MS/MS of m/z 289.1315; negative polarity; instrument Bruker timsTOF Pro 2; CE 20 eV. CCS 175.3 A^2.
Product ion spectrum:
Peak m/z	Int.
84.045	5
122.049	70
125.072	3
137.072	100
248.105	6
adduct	[M-H]-
formula	C14H18N4O3
smiles	n1cc(C)cc(NC(=O)Nc2c(C)noc2CC)c1OC
